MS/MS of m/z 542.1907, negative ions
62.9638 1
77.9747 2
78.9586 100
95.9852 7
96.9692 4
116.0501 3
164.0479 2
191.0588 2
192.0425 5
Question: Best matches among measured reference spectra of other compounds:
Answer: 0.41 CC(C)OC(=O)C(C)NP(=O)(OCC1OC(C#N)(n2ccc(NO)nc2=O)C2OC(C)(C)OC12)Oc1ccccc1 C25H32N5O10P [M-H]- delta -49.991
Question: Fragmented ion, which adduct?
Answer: [M-H]-
Question: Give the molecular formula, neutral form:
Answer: C23H34N3O10P
Question: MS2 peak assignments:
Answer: 192.0425 C6H11NO4P-; 95.9852 H3NO3P-; 78.9586 O3P-
Question: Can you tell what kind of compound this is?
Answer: Organic acids and derivatives > Carboxylic acids and derivatives > Amino acids, peptides, and analogues
Question: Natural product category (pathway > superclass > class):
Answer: Amino acids and Peptides > Small peptides > Dipeptides
Question: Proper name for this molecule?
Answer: phosphoramidon
Question: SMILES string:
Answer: CC(C)CC(NP(=O)(O)OC1OC(C)C(O)C(O)C1O)C(=O)NC(Cc1c[nH]c2ccccc12)C(=O)O
Question: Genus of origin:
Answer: Streptomyces
Question: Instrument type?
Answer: Orbitrap ID-X
Question: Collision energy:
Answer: NCE 60%
